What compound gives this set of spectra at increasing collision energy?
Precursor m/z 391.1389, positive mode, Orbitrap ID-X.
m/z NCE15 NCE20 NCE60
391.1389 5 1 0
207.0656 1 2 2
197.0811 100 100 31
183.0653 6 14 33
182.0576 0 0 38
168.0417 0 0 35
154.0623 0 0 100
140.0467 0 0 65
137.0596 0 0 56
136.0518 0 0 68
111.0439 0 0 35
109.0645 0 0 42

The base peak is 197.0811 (C10H13O4+) when the collision energy is low and 154.0623 (C8H10O3+) when it is high.
adduct: [M+H]+
formula: C20H22O8
class: Phenylpropanoids and polyketides > Isoflavonoids > Furanoisoflavonoids
smiles: COc1cc2c(c(OC)c1OC)OCC1c3cc(O)c(OC)c(OC)c3OC21
